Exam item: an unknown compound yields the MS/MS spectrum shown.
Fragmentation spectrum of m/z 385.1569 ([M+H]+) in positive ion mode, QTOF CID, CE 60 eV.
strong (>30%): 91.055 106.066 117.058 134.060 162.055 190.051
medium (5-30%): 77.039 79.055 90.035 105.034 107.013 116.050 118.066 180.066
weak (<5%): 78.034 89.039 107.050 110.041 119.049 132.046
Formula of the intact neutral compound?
C21H21FN2O4
Proposed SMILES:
O=C1OCCN1c1cccc(C(=O)N(c2cccc(F)c2)C2CCOCC2)c1
